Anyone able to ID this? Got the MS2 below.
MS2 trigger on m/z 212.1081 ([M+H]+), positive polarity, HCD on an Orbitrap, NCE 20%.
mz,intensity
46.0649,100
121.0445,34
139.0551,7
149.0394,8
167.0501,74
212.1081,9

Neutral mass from [M+H]+: 212.1081 - 1.0073 = 211.1008 Da.
Within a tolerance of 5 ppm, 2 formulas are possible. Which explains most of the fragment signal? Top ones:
C11H14FNO2 -0.2 ppm, 97%
C6H15ClFN5 +3.9 ppm, 52%
Discriminating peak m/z 121.0445: C11H14FNO2 explains as C8H6F+; C6H15ClFN5 has no candidate.
Fragment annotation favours C11H14FNO2, with a -0.2 ppm error and RDBE of 5.
Fragments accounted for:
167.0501 C9H8FO2+, loss of dimethylamine or ethylamine (C2H7N)
149.0394 C9H6FO+, loss of C2H9NO
139.0551 C8H8FO+, loss of C3H7NO
121.0445 C8H6F+, loss of C3H9NO2
46.0649 C2H8N+, loss of C9H7FO2
The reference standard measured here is 2-(dimethylamino)-2-(4-fluorophenyl)propanoic acid, C11H14FNO2, CN(C)C(C)(C(=O)O)c1ccc(F)cc1.
